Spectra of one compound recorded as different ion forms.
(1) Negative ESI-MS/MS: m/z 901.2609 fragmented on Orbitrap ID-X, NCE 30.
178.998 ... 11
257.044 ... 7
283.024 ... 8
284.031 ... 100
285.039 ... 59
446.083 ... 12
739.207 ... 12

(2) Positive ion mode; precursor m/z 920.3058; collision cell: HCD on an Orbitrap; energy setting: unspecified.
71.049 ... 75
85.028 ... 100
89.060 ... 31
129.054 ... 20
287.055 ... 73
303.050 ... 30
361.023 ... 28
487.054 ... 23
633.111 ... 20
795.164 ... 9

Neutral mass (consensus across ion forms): 902.2682 from 901.2609 as [M-H]-, 902.2720 from 920.3058 as [M+NH4]+
FORMULA	C39H50O24
FRAGMENTS	from the [M-H]- precursor, 739.207 C33H39O19-
SMILES	CC1OC(OCC2OC(Oc3c(-c4ccc(O)cc4)oc4cc(OC5OC(CO)C(O)C(O)C5OC5OC(C)C(O)C(O)C5O)cc(O)c4c3=O)C(O)C(O)C2O)C(O)C(O)C1O
